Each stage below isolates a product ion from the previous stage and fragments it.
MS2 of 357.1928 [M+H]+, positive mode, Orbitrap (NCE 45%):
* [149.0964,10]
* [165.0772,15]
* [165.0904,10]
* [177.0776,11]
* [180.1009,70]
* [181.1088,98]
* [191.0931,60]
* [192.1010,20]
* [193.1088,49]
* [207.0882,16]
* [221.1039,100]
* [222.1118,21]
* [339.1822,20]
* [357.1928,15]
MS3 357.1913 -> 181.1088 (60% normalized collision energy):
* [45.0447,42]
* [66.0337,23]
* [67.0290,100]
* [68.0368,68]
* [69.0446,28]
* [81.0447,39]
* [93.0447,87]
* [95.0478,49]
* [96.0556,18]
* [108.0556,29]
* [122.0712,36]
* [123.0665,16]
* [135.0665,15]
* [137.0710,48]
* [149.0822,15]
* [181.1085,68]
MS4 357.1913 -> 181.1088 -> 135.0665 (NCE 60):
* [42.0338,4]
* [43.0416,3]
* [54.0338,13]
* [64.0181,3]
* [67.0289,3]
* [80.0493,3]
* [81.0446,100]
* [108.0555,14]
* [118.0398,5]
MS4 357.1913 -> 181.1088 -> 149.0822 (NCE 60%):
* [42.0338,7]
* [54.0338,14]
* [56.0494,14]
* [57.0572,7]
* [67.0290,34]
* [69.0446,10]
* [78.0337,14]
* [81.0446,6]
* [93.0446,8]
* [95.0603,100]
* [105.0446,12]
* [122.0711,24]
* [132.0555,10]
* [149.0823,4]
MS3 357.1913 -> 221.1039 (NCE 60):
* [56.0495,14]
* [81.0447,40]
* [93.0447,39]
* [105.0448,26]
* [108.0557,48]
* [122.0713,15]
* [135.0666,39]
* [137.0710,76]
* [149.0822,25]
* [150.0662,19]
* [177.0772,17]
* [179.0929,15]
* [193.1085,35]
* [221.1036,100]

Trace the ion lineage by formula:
C19H25N4O3+ -(C11H12O2)-> C8H13N4O+ -(C2H6O)-> C6H7N4+
C19H25N4O3+ -(C11H12O2)-> C8H13N4O+ -(CH4O)-> C7H9N4+
C19H25N4O3+ -(C9H12O)-> C10H13N4O2+
- Molecular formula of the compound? C19H24N4O3
- Which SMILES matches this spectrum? CC(C)c1ccc(OCC(=O)Nc2cc(N3CCOCC3)ncn2)cc1
